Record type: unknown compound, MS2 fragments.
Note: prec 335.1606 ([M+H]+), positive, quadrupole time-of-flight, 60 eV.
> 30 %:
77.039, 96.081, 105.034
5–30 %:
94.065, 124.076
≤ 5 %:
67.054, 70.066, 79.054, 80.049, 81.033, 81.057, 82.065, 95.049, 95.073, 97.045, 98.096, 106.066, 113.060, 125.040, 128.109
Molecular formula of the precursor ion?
C17H23N2O5+
MolecularFormula:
C17H22N2O5
Compute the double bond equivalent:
8
Give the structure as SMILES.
COCC1(C(=O)O)CCCN(C(=O)CNC(=O)c2ccccc2)C1
